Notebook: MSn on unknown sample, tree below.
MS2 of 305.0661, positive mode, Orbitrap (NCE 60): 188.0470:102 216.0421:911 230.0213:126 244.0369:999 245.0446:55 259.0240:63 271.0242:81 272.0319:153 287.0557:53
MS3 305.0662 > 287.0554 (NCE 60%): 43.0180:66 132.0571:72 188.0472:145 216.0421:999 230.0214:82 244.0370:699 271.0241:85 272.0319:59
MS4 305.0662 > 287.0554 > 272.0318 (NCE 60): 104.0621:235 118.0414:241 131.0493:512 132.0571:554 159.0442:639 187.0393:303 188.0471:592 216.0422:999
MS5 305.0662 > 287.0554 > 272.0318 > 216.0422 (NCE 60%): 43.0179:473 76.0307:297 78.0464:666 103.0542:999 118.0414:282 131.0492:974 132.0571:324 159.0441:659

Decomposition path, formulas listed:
C15H13O7+ -(H2O)-> C15H11O6+ -(CH3)-> C14H8O6+ -(C2O2)-> C12H8O4+
Name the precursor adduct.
[M+H-H2O]+
Empirical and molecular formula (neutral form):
C15H14O8
Report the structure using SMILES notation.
COC(=O)c1c(O)c(O)cc2oc3c(c(=O)c12)COC(C)(O)C3
Proposed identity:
methyl 3,7,8-trihydroxy-3-methyl-10-oxo-1,4-dihydropyrano[4,3-b]chromene-9-carboxylate
